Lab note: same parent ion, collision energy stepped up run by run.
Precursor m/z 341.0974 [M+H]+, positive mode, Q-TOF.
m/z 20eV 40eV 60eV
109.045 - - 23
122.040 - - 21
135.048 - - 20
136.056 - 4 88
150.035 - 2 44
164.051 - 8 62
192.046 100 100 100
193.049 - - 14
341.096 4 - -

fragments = 192.046 C10H7FNO2+; 164.051 C9H7FNO+; 150.035 C8H5FNO+; 136.056 C8H7FN+; 135.048 C5H11O2S+; 122.040 C7H5FN+; 109.045 C7H6F+
formula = C15H17FN2O4S
smiles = CC1(NC(=O)c2cc3c(cc2F)NC(=O)CC3)CCS(=O)(=O)C1
